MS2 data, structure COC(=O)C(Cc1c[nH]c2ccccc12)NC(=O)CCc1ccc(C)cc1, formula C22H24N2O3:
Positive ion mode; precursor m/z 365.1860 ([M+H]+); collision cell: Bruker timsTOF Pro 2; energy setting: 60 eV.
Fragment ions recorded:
peak_mz <- c(105.070, 115.055, 117.058, 119.086, 130.066, 132.082, 142.066, 143.073, 145.053, 159.092, 160.076, 170.060)
RelativeIntensity <- c(98, 30, 25, 27, 35, 73, 39, 36, 31, 30, 100, 22)
